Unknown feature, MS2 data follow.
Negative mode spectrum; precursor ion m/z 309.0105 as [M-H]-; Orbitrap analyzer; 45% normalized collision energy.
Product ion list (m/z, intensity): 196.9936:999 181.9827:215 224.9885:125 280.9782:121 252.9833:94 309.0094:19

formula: C13H11ClN2O3S
groups: amide, benzene ring, thiazole, aryl chloride
smiles: Cc1ccc(Cl)c2sc(NC(=O)C3=COCCO3)nc12
